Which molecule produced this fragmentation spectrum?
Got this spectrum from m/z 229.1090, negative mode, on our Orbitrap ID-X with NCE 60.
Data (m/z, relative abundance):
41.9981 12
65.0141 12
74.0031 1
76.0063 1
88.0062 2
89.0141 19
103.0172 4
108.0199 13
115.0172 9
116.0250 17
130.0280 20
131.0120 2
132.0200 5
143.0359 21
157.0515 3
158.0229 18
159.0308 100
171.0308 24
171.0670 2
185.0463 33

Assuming [M-H]-, subtracting the adduct gives 229.1090 + 1.0073 = 230.1163 Da for the neutral.
4 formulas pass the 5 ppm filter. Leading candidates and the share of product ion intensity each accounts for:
C12H22S2 -0.1 ppm, 0%
C12H14N4O -2.1 ppm, 100%
C7H14F4N4 +3.6 ppm, 12%
C7H14F4N4 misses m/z 41.9981; C12H14N4O gets it as CNO-.
Most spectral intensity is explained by C12H14N4O; it sits at -2.1 ppm with RDBE 8.
Main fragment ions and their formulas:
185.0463 C9H5N4O-, loss of C3H8
171.0308 C8H3N4O-, loss of C4H10
159.0308 C7H3N4O-, loss of C5H10
158.0229 C7H2N4O-, loss of C5H11
157.0515 C8H5N4-, loss of C4H8O
143.0359 C7H3N4-, loss of C5H10O
130.0280 C6H2N4-, loss of C6H11O
41.9981 CNO-, loss of C11H13N3; cyanate
Answer: Tirasemtiv; C12H14N4O; C#Cc1cnc2[nH]c(=O)n(C(CC)CC)c2n1
How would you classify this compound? Organoheterocyclic compounds / Imidazopyrazines
